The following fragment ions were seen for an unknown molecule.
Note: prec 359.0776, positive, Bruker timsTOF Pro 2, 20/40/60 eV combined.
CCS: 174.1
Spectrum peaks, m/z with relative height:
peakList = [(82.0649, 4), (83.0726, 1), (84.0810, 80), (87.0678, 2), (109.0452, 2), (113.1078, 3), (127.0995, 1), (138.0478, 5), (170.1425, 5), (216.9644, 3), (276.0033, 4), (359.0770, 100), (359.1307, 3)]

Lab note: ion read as [M+H]+, so M = 359.0776 - 1.0073 = 358.0703 Da.
Allowing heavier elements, C15H20BrFN2O2 fits at +3.1 ppm (RDBE 6).
Going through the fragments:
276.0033 C10H12BrFNO2+, loss of C5H9N
170.1425 C9H18N2O+, loss of C6H3BrFO
138.0478 C8H7FO+, loss of C7H14BrN2O
113.1078 C6H13N2+, loss of C9H8BrFO2
84.0810 C5H10N+, loss of C10H11BrFNO2; tetrahydropyridinium (piperidine type)
82.0649 C5H8N+, loss of C10H13BrFNO2
Compound: CC(Oc1ccc(F)cc1Br)C(=O)N(C)C1CCNCC1; Formula: C15H20BrFN2O2
